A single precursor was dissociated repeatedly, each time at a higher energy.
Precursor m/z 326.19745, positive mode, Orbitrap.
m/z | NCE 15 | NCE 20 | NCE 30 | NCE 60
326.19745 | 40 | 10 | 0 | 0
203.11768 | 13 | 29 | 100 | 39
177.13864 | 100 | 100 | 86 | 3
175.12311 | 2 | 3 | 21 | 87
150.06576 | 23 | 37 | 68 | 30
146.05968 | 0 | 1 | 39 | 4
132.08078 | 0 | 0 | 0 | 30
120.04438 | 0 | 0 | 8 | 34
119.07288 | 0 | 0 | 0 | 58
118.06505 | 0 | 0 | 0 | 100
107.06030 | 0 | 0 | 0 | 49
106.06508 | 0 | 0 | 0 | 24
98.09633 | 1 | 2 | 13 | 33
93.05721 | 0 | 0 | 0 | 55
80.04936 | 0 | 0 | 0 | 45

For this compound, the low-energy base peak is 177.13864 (C11H17N2+) and the high-energy base peak is 118.06505 (C8H8N+).
{"adduct": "[M+H]+", "fragments": "203.11768 C12H15N2O+, 177.13864 C11H17N2+, 175.12311 C11H15N2+, 150.06576 C7H8N3O+, 146.05968 C9H8NO+, 132.08078 C9H10N+, 120.04438 C7H6NO+, 119.07288 C8H9N+", "formula": "C18H23N5O", "smiles": "Cc1nccc(CNC(=O)N2CCCCCC2c2ccncc2)n1", "name": "N-[(2-methylpyrimidin-4-yl)methyl]-2-(pyridin-4-yl)azepane-1-carboxamide"}
